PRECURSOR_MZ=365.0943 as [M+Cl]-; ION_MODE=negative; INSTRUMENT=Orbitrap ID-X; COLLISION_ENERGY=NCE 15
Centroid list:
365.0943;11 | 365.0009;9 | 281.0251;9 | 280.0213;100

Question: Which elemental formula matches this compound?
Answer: C17H19ClN4O
Question: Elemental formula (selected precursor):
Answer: C17H19Cl2N4O-
Question: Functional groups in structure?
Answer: amide; benzene ring; aryl chloride
Question: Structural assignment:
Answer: Cn1nnc2c1CCC(NC(=O)C1CC1c1ccc(Cl)cc1)C2
